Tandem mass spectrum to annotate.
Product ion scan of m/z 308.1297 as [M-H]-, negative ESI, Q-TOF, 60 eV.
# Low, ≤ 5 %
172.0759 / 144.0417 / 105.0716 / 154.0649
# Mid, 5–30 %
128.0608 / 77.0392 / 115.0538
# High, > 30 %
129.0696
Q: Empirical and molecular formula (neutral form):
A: C19H19NO3
Q: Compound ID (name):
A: 4-({[1-(3-methylphenyl)cyclopropyl]formamido}methyl)benzoic acid
Q: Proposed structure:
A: Cc1cccc(C2(C(=O)NCc3ccc(C(=O)O)cc3)CC2)c1
